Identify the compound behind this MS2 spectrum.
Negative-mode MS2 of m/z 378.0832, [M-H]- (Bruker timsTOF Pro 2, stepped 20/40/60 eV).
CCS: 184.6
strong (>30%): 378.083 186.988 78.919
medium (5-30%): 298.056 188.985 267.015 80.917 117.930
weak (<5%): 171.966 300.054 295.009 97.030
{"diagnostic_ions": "78.919 = bromide", "formula": "C17H22BrN3O2", "smiles": "CC(C)c1n[nH]c(C(=O)N(Cc2ccco2)C2CCCC2)c1Br"}
